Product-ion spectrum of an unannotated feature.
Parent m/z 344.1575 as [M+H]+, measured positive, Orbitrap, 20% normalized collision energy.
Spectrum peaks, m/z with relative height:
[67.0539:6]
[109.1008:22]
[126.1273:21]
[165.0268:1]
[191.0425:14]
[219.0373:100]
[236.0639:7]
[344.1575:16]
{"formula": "C16H20F3N3O2", "smiles": "CC(C(=O)NCCC1=CCCCC1)n1nc(C(F)(F)F)ccc1=O"}
